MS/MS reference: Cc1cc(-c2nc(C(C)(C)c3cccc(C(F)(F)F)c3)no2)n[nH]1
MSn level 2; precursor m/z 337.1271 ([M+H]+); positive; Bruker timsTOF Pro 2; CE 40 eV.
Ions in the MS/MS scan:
(108.056, 2); (109.040, 21); (145.026, 2); (159.042, 100); (167.067, 3); (172.037, 8); (187.074, 23); (212.068, 11)
CCS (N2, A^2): 176.7
